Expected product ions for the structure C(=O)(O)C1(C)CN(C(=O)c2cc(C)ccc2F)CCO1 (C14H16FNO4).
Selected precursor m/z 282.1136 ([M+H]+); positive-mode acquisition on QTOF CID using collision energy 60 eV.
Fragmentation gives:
strong (>30%): 109.0454 [C7H6F+] 83.0298 137.0410 [C8H6FO+]
medium (5-30%): 89.0391 [C7H5+]
